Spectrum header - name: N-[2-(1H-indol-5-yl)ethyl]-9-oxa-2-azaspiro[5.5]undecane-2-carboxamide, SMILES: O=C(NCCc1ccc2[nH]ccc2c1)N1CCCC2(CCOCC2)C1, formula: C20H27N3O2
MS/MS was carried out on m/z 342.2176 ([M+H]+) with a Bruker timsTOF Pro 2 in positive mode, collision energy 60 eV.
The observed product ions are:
strong (>30%): 77.0386 [C6H5+] 91.0548 [C7H7+] 93.0704 [C7H9+] 110.0971 [C7H12N+] 117.0708 144.0813 [C10H10N+]
medium (5-30%): 79.0545 [C6H7+] 143.0734 [C10H9N+]
